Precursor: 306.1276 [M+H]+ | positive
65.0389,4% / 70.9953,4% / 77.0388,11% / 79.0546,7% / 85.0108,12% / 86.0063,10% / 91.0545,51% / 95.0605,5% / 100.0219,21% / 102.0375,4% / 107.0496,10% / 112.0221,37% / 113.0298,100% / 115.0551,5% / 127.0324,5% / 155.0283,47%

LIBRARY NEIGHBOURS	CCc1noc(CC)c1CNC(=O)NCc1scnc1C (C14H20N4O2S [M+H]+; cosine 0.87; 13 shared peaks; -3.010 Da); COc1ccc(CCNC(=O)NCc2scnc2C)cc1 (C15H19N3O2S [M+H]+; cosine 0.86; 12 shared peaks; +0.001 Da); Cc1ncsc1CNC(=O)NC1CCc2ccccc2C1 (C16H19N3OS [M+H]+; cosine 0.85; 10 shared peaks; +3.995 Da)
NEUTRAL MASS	305.1198
CANDIDATE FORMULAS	C13H13F2N7 (+0.9 ppm), C15H19N3O2S (+1.7 ppm), C10H20ClN7S (+4.5 ppm), C7H15F4N7O2 (-6.6 ppm), C16H20NO3P (+7.4 ppm); 39 CHNOPSFCl formulas within 10 ppm
FORMULA	C15H19N3O2S
FRAGMENTS	155.0283 C6H7N2OS+; 113.0298 C5H7NS+; 112.0221 C5H6NS+; 107.0496 C7H7O+; 100.0219 C4H6NS+; 91.0545 C7H7+; 86.0063 C3H4NS+; 77.0388 C6H5+
SMILES	CCOc1ccccc1CNC(=O)NCc1scnc1C
INSTRUMENT	Bruker timsTOF Pro 2
COLLISION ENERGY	60 eV
CCS	174.0
